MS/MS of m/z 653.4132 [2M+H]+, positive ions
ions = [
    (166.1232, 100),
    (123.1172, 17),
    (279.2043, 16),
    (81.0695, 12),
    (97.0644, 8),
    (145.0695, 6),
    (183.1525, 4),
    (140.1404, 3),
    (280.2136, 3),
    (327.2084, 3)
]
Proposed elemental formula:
C17H30N2O2S
Can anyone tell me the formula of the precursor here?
C34H61N4O4S2+
Formula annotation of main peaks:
166.1232 C10H16NO+; 145.0695 C7H13OS+; 123.1172 C9H15+; 97.0644 C6H9O+; 81.0695 C6H9+
Structural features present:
urea, thioether, pyrrolidine
Compound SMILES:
CSC1(CNC(=O)N2C(C)CC3CCCCC32)CCOCC1
Which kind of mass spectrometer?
Bruker timsTOF Pro 2
Collision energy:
60 eV
CCS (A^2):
259.6
